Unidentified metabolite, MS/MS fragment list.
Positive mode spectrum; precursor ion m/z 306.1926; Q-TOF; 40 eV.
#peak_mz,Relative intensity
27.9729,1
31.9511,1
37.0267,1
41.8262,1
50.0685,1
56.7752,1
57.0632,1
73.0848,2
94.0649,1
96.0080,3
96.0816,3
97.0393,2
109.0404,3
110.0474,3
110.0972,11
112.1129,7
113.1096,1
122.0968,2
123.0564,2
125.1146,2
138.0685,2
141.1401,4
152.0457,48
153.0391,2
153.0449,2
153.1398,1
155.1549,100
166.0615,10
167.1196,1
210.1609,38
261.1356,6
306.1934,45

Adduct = [M+H]+
Formula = C15H23N5O2
Smiles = CN1CCC2(CCN(C(=O)NCc3nccc(OC)n3)C2)C1
